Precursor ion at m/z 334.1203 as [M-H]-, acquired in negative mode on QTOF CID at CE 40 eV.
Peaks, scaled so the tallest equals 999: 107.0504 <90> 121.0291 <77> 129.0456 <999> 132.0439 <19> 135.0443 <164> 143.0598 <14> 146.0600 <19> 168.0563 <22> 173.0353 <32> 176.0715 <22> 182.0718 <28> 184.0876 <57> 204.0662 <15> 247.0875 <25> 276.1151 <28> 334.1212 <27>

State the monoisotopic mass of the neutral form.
335.1270
Any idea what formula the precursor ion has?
C19H16N3O3-
How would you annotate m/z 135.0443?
C8H7O2-
Elemental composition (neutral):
C19H17N3O3
Rings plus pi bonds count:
13
What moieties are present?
amide; phenol; benzene ring; pyridine; morpholine
Putative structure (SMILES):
O=C(c1ccnc2ccncc12)N1CCOC(c2cccc(O)c2)C1
Q: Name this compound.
3-[4-(1,6-naphthyridine-4-carbonyl)morpholin-2-yl]phenol
